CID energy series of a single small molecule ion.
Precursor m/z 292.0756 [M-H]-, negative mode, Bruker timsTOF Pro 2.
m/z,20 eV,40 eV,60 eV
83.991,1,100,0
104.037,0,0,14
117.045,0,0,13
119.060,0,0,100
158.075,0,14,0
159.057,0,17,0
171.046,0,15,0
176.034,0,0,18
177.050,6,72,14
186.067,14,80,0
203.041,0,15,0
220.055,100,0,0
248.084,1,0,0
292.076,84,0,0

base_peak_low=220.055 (C10H10N3OS-); base_peak_high=119.060 (C7H7N2-)
Fragment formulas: 220.055 C10H10N3OS-, 177.050 C9H9N2S-, 176.034 C9H6NO3-, 119.060 C7H7N2-, 117.045 C7H5N2-, 83.991 C3H2NS-. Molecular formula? C13H15N3O3S. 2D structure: Cc1cc(C(=O)NCCC(=O)O)c(C)n1-c1nccs1.
